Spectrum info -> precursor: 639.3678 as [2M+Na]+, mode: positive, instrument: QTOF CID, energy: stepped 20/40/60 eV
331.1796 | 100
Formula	C17H25FN2O2
Fragments	331.1796 C17H25FN2NaO2+
